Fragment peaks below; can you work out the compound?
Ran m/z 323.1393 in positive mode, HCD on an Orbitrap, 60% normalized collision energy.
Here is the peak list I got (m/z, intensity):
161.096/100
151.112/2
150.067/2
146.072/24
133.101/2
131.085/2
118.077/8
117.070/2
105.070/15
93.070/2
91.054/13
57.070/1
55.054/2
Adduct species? [M+H]+
Formula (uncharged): C19H18N2O3
Structure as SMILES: CC(C)(C)c1ccc(C(=O)NN2C(=O)c3ccccc3C2=O)cc1
